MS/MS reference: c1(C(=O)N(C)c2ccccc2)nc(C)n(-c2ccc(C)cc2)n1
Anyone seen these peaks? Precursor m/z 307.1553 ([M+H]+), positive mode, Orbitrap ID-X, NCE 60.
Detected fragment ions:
strong (>30%): 131.0600
medium (5-30%): 79.0538 [C6H7+] 91.0538 [C7H7+] 104.0490 [C7H6N+] 109.0644 119.0600
weak (<5%): 95.0487 103.0537 200.0818 [C11H10N3O+]
